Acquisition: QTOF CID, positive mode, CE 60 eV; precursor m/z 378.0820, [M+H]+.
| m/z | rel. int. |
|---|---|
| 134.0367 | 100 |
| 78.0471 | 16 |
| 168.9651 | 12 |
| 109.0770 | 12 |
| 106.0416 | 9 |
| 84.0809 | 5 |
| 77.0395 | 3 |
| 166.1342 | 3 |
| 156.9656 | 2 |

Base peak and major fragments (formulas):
168.9651 C7H6Br+; 109.0770 C6H9N2+; 78.0471 C6H6+
Propose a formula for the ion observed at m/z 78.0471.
C6H6+
Give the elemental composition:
C17H20BrN3O2
Annotation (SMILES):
Cn1nccc1C1CCN(C(C(=O)O)c2ccccc2Br)CC1
